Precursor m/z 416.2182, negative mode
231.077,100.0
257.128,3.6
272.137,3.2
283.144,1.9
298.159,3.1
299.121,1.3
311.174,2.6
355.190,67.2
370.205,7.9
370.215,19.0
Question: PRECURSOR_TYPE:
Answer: [M+HCOO]-
Question: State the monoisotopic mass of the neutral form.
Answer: 371.2209
Question: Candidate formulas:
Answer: C21H29N3O3 (-2.4 ppm), C14H34FN5OS2 (+3.0 ppm), C17H33N5S2 (+6.1 ppm), C15H35FN3O2PS (+7.6 ppm); 41 CHNOPSFCl formulas within 10 ppm
Question: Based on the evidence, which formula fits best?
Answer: C21H29N3O3
Question: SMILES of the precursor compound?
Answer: COc1ccc(NC(=O)C2CCN(C3CC3)CC2)cc1N1CCCCC1=O
Question: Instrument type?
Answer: Bruker timsTOF Pro 2
Question: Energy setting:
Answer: 40 eV
Question: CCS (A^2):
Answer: 226.7
